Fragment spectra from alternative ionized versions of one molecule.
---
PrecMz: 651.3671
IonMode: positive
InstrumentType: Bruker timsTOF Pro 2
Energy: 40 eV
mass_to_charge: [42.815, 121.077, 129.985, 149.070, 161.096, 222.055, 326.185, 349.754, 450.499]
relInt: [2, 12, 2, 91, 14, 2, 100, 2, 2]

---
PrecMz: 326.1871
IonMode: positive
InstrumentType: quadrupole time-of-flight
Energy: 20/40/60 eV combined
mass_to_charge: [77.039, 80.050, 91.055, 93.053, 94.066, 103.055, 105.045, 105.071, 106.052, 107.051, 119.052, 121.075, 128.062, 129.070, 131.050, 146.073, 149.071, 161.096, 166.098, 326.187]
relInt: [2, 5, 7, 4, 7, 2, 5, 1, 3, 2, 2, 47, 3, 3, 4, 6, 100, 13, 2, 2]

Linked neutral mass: 325.1799 from 651.3671 as [2M+H]+; 325.1798 from 326.1871 as [M+H]+
1. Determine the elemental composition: C19H23N3O2
2. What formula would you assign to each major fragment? from the [M+H]+ precursor, 161.096 C11H13O+; 149.071 C8H9N2O+; 146.073 C8H8N3+; 121.075 C7H9N2+; 91.055 C7H7+
3. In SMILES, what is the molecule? Cn1ncc(C(=O)NCC2CC2c2cccc(OC)c2)c1C1CC1
4. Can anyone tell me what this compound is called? rac-5-cyclopropyl-N-{[(1R,2R)-2-(3-methoxyphenyl)cyclopropyl]methyl}-1-methyl-1H-pyrazole-4-carboxamide
